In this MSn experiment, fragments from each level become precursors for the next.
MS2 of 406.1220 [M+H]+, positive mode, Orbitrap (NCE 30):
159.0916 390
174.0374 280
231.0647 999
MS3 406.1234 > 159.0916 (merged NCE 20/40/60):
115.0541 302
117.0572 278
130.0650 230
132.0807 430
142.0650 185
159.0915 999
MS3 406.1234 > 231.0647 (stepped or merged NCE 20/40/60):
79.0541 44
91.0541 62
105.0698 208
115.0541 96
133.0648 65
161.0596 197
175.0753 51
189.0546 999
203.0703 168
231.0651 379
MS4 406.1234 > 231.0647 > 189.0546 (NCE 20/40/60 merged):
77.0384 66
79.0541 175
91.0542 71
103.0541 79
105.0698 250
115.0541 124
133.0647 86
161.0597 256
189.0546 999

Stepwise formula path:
C22H20N3O3S+ -(C12H9NO3S)-> C10H11N2+
formula	C22H19N3O3S
smiles	O=C(Cc1csc(-c2ccccc2)n1)NC(Cc1c[nH]c2ccccc12)C(=O)O
